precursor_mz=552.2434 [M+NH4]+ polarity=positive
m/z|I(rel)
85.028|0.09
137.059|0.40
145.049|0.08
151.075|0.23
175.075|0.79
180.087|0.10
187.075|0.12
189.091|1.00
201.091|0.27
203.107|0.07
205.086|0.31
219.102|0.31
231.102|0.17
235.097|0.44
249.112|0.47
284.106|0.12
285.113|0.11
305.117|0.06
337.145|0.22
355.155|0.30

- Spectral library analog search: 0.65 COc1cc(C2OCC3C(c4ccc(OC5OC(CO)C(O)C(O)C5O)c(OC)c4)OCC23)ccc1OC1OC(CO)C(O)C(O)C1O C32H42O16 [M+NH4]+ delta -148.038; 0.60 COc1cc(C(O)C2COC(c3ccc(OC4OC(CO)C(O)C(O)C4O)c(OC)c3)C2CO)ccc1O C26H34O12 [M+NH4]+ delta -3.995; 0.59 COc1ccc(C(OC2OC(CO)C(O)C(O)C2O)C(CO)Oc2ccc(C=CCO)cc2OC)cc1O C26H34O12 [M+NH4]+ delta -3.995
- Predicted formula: C27H34O11
- NPClassifier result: Shikimates and Phenylpropanoids; Lignans
- Write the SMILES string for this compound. COc1ccc(C2OCC3C(c4ccc(OC5OC(CO)C(O)C(O)C5O)c(OC)c4)OCC23)cc1OC
- Library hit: Phillyrin
- Anyone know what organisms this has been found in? Forsythia suspensa, Phillyrea latifolia and 9 more
- Which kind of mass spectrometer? Orbitrap ID-X
- Energy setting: 20% (normalized)
